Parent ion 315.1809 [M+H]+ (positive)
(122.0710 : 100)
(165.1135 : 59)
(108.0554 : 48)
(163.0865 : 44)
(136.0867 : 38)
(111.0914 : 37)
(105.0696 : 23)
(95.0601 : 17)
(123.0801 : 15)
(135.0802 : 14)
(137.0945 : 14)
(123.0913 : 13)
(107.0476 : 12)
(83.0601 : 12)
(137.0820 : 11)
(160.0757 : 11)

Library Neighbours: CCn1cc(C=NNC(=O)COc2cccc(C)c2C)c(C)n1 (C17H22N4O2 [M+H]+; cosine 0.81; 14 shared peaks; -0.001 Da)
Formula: C17H22N4O2
Smiles: c1(C)cc(C)cc(OCC(=O)NN=Cc2cnn(CC)c2C)c1
Instrument: Orbitrap ID-X
Collision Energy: NCE 60%
